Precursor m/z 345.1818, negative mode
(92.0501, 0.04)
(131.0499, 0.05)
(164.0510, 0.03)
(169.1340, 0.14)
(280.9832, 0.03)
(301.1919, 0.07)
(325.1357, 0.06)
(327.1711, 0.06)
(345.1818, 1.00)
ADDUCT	[M-H]-
NEUTRAL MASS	346.1893
CANDIDATE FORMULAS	C19H26N2O4 (-0.5 ppm), C11H28ClFN6O3 (-1.4 ppm), C14H27ClN6O2 (+1.9 ppm); 21 CHNOPSFCl formulas within 5 ppm
FORMULA	C19H26N2O4
NEUTRAL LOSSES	H2O (water) to 327.1711, CO2 (carbon dioxide) to 301.1919
RDBE	8
SMILES	CC(C)C(=O)NC1CCCN(C(=O)CCc2ccccc2C(=O)O)C1
INSTRUMENT	Orbitrap ID-X
COLLISION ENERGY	NCE 20
